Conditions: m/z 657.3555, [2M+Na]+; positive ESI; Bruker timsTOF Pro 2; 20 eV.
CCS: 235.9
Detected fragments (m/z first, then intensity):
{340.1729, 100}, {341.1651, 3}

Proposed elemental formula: C14H22F3N5
Exercise: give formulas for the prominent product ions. 340.1729 C14H22F3N5Na+
